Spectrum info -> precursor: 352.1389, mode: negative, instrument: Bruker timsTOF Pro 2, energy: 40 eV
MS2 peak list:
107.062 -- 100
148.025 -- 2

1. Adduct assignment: [M-H]-
2. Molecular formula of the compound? C16H18F3N5O
3. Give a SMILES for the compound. c12nc(C(F)(F)F)cn1CC(CNC(=O)Nc1cnccc1C)CC2
